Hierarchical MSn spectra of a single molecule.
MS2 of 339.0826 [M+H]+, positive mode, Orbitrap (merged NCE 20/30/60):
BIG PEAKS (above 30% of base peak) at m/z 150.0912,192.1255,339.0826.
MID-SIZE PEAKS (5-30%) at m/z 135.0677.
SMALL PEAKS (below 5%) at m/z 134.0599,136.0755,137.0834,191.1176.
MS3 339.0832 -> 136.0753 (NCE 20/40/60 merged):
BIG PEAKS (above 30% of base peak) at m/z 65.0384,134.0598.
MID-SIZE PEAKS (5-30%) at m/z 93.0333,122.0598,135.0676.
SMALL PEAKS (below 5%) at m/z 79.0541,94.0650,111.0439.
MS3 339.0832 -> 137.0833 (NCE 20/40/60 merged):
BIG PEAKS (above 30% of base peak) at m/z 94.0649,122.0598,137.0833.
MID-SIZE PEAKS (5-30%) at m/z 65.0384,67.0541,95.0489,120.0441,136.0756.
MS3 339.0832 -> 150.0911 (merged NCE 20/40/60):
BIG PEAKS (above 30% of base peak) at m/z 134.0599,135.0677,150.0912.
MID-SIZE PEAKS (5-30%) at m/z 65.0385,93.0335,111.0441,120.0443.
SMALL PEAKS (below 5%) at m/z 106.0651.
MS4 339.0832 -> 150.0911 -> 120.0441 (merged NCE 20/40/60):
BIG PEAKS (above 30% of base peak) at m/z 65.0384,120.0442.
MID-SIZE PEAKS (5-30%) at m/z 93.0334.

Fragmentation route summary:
C15H19N2O3S2+ -(C7H9NO2S2)-> C8H10NO+
C15H19N2O3S2+ -(C7H8NO2S2)-> C8H11NO+
C15H19N2O3S2+ -(C6H7NO2S2)-> C9H12NO+ -(C2H6)-> C7H6NO+
1. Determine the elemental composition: C15H18N2O3S2
2. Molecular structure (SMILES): COc1ccccc1N1CCN(S(=O)(=O)c2cccs2)CC1
3. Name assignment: 1-(2-Methoxy-phenyl)-4-(thiophene-2-sulfonyl)-piperazine
